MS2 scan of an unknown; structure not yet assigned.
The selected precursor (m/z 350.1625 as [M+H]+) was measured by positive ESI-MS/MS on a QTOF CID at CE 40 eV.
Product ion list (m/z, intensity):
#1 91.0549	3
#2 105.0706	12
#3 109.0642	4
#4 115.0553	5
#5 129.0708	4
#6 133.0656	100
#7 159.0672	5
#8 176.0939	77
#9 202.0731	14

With [M+H]+ as the ion type, we get M = 350.1625 - 1.0073 = 349.1552.
Of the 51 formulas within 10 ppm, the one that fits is C19H19N5O2 (+3.9 ppm, RDBE 13).
Fragment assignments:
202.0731 C9H8N5O+, loss of C10H12O
176.0939 C8H10N5+, loss of C11H10O2
159.0672 C8H7N4+, loss of C11H13NO2
133.0656 C9H9O+, loss of C10H11N5O
129.0708 C10H9+, loss of C9H11N5O2
115.0553 C9H7+, loss of C10H13N5O2
105.0706 C8H9+, loss of C11H11N5O2
91.0549 C7H7+, loss of C12H13N5O2; benzyl/tropylium
Candidate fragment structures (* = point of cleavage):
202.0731 *C(=O)Nc1ccnn1-c1ccc(C)nn1
176.0939 *Nc1ccnn1-c1ccc(C)nn1
159.0672 *c1ccnn1-c1ccc(C)nn1
133.0656 *C1OCCc2ccccc21
Assigned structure Cc1ccc(-n2nccc2NC(=O)CC2OCCc3ccccc32)nn1; molecular formula C19H19N5O2.
